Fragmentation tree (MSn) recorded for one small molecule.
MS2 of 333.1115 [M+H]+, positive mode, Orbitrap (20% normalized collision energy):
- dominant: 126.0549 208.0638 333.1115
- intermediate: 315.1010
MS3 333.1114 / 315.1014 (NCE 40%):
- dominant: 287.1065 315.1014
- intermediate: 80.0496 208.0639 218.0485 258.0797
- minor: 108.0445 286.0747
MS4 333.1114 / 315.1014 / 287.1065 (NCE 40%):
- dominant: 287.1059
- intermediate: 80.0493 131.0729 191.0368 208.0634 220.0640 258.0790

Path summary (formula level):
C16H18ClN4O2+, minus H2O gives C16H16ClN4O+, minus CO gives C15H16ClN4+
Q: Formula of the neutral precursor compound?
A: C16H17ClN4O2
Q: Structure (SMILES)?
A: Cc1cn(-c2ccc(Cl)cc2)nc1NC(=O)C1CCNC(=O)C1
